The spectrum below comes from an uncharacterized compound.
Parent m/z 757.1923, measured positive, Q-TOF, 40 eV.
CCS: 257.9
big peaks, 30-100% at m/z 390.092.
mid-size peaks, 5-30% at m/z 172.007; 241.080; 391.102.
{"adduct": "[2M+Na]+", "neutral_mass": "367.1024", "fragments": "172.007 C6H6NO3S+", "formula": "C16H21N3O3S2", "smiles": "CS(=O)(=O)CCNC(=O)N1CCC(c2nc3ccccc3s2)CC1", "name": "4-(1,3-benzothiazol-2-yl)-N-(2-methanesulfonylethyl)piperidine-1-carboxamide"}
